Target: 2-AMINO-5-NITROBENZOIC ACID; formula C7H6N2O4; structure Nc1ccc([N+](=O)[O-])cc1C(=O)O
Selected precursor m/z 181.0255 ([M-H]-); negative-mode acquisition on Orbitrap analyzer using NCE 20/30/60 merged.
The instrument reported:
181.026(16) 137.035(100)[C6H5N2O2-] 107.037(13)[C6H5NO-] 45.993(21)[NO2-]
